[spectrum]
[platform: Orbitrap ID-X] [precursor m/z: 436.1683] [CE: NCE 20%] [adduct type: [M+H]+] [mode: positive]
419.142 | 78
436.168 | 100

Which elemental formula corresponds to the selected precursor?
C24H23FN3O4+
Which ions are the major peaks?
419.142 C24H20FN2O4+
Which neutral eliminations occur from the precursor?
H3N (ammonia) to 419.142
Give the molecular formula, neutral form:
C24H22FN3O4
Equivalents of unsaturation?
15
Give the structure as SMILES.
CCC1(O)C(=O)OCc2c1cc1n(c2=O)Cc2c-1nc1cc(F)c(C)c3c1c2C(N)CC3
Name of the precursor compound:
Exatecan
